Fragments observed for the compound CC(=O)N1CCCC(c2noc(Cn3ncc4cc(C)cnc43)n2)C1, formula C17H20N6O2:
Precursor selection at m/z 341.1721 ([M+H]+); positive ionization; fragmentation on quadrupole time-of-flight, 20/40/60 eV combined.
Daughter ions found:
+++, >30%: 126.103 [C6H12N3+]	146.072 [C8H8N3+]	299.162 [C15H19N6O+]	341.173 [C17H21N6O2+] | ++, 5-30%: 92.050 [C6H6N+]	119.061 [C7H7N2+]	134.072 [C7H8N3+]	138.103 [C7H12N3+]	174.066 [C9H8N3O+] | +, <5%: 84.081 [C5H10N+]	91.055	109.076 [C6H9N2+]	117.052	118.065
